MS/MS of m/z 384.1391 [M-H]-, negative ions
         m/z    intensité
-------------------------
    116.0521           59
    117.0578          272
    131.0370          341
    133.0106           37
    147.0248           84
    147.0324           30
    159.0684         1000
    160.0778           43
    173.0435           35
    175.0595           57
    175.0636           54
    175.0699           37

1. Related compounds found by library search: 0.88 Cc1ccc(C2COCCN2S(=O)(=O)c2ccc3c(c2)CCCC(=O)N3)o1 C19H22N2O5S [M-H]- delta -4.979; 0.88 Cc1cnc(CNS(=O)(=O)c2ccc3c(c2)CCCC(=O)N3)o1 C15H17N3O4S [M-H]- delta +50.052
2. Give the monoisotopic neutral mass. 385.1460
3. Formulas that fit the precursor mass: C15H26F2NO6P (-0.5 ppm), C14H22F3N3O6 (+0.8 ppm), C20H23N3O3S (+0.9 ppm), C20H21ClFN5 (-1.5 ppm), C12H27N5O5S2 (+2.6 ppm); 102 CHNOPSFCl formulas within 10 ppm
4. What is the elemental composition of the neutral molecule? C20H23N3O3S
5. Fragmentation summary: 160.0778 C10H10NO-, 159.0684 C10H9NO-, 133.0106 C8H5S-, 131.0370 C8H5NO-, 116.0521 C8H6N-
6. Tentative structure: O=C1CCCc2cc(S(=O)(=O)N3CCC(Nc4ccccc4)C3)ccc2N1
7. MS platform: Bruker timsTOF Pro 2
8. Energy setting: 60 eV
9. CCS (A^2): 191.4
